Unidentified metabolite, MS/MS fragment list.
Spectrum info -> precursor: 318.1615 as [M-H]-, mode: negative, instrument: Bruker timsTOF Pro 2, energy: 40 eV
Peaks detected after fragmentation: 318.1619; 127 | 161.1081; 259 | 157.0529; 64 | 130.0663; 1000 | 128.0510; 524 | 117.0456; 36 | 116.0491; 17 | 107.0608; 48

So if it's [M-H]-, the molecule itself is 318.1615 + 1.0073 = 319.1688 Da.
Formula: C20H21N3O, +1.0 ppm, RDBE 12 (one of 23 candidates at 10 ppm).
Subformula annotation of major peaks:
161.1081 C10H13N2-, loss of C10H7NO
157.0529 C10H7NO-, loss of C10H13N2
130.0663 C9H8N-, loss of C11H12N2O
128.0510 C9H6N-, loss of C11H14N2O
107.0608 C6H7N2-, loss of C14H13NO
Observed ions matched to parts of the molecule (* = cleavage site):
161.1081 *Nc1ccccc1N1CCCC1
157.0529 *C(=O)Cc1c[nH]c2ccccc12
130.0663 *Cc1c[nH]c2ccccc12
128.0510 *Cc1c[nH]c2ccccc12
With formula C20H21N3O, the structure that explains the spectrum is O=C(Cc1c[nH]c2ccccc12)Nc1ccccc1N1CCCC1.
